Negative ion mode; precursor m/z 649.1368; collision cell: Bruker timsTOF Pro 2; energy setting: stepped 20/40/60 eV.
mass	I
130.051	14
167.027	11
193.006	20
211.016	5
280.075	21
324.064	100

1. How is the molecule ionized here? [2M-H]-
2. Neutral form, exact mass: 325.0717
3. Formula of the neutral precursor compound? C15H16ClNO5
4. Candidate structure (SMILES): O=C(O)C1COCCN1C(=O)C1COc2ccc(Cl)cc2C1
5. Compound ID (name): 4-(6-chloro-3,4-dihydro-2H-1-benzopyran-3-carbonyl)morpholine-3-carboxylic acid
